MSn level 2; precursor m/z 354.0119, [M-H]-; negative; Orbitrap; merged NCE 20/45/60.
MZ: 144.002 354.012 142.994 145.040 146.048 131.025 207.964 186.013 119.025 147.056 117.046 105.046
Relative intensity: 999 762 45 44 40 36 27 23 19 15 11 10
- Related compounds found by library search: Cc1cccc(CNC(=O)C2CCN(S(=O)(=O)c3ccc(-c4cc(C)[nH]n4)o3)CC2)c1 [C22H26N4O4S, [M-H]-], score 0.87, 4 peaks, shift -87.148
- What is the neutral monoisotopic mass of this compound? 355.0194
- Possible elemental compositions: C14H11ClFN3O3S (-0.5 ppm), C15H9N5O2S2 (-1.7 ppm), C9H8F3N5O5S (-1.8 ppm), C8H12ClFN7O2PS (+2.4 ppm), C7H17Cl2FN5O2PS (-2.8 ppm); 69 CHNOPSFCl formulas within 5 ppm
- Molecular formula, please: C14H11ClFN3O3S
- From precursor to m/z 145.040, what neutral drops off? C6H5ClFNO2S
- Any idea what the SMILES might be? Cc1oc(-c2ccn[nH]2)cc1S(=O)(=O)Nc1ccc(F)c(Cl)c1
- What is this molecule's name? N-(3-CHLORO-4-FLUOROPHENYL)-2-METHYL-5-(1H-PYRAZOL-5-YL)FURAN-3-SULFONAMIDE
